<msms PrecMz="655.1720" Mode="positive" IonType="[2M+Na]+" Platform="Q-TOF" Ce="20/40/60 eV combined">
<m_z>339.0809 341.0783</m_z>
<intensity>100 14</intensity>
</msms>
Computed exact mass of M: 316.0915
Empirical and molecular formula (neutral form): C13H20N2O3S2
